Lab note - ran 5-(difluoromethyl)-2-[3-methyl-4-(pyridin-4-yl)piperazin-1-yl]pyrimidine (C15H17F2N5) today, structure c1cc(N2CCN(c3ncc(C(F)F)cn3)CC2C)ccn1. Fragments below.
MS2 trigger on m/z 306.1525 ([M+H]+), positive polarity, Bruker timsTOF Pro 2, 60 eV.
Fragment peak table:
79.043:22 93.058:59 94.062:44 119.061:23 121.077:37 125.052:17 126.048:15 129.027:100 146.053:21 158.053:43 170.053:51 172.069:42 184.069:22 196.070:22 197.077:13 212.100:49
